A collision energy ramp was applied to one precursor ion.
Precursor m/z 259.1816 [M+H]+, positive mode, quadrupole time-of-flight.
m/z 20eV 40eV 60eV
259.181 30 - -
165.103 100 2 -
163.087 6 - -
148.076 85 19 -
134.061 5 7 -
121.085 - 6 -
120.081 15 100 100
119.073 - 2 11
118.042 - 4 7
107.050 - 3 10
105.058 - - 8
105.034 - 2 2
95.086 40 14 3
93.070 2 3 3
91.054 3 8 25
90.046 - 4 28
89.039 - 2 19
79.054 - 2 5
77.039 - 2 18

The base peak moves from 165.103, C9H13N2O+, at the lowest energy to 120.081, C8H10N+, at the highest.
fragments	165.103 C9H13N2O+; 148.076 C9H10NO+; 120.081 C8H10N+; 119.073 C8H9N+; 95.086 C7H11+; 91.054 C7H7+; 90.046 C7H6+; 89.039 C7H5+
formula	C16H22N2O
smiles	CNC(=O)c1ccc(CNC23CCCCC2C3)cc1
